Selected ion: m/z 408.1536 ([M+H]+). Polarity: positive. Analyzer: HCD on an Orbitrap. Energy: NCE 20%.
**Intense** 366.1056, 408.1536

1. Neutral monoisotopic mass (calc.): 407.1457
2. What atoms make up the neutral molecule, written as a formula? C20H20F3N3O3
3. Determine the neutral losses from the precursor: C3H6 (propene) to 366.1056
4. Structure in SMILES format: CC(C)Oc1cncc(C(=O)N2CCNC(=O)C2c2ccc(C(F)(F)F)cc2)c1
